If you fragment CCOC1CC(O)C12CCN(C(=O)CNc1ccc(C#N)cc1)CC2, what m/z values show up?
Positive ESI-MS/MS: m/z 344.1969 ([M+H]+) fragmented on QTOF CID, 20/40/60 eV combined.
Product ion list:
m/z (Th)	Abund	Annotation
344.197	42	C19H26N3O3+
186.149	54	C10H20NO2+
168.139	3	C10H18NO+
140.107	4	C8H14NO+
131.061	100	C8H7N2+
122.097	8	C8H12N+
104.050	9	C7H6N+
103.042	3	C7H5N+
102.034	6	C7H4N+
93.071	4	C7H9+
77.039	5	C6H5+
Ion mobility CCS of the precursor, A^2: 193.0
